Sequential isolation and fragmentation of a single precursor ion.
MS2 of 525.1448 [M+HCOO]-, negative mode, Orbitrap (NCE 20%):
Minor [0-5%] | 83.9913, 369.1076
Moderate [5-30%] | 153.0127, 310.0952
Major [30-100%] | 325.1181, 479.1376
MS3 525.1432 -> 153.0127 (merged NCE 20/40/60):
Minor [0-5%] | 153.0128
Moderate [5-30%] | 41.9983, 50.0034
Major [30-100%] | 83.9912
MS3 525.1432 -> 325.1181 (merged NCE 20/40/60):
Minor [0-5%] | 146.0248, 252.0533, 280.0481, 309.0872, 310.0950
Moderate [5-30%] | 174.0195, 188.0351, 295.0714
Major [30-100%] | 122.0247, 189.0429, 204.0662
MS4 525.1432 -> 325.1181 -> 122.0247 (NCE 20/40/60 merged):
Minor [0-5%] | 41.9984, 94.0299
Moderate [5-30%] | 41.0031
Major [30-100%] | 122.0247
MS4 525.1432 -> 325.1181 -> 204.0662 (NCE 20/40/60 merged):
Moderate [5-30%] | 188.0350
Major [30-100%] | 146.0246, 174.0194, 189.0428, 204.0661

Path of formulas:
C25H25N4O7S- -(C19H20N2O6)-> C6H5N2OS-
formula: C24H24N4O5S
class: Ethers
smiles: COc1cc(Oc2ccnc3cc(OC)c(OC)cc23)ccc1NC(=O)NC(C)c1nccs1
